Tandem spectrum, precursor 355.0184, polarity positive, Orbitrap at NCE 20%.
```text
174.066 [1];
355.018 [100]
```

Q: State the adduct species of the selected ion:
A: [M+H]+
Q: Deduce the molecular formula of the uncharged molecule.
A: C16H11BrN4O
Q: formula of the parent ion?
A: C16H12BrN4O+
Q: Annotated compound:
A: 6-[5-(4-BROMOPHENYL)-1,2,4-OXADIAZOL-3-YL]-1-METHYL-1H-1,3-BENZODIAZOLE
Q: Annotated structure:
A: Cn1cnc2ccc(-c3noc(-c4ccc(Br)cc4)n3)cc21
